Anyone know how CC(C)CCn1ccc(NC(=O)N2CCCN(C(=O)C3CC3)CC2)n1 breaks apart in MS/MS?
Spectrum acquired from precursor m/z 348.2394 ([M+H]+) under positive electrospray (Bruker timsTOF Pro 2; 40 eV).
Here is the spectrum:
180.1137	999	C9H14N3O+
110.0353	453	C4H4N3O+
101.1077	423	C5H13N2+
127.0873	383	C6H11N2O+
126.0917	296	C7H12NO+
169.1340	217	C9H17N2O+
69.0343	62	C4H5O+
195.1133	53	C10H15N2O2+
84.0815	32	C5H10N+
98.0603	25	C5H8NO+
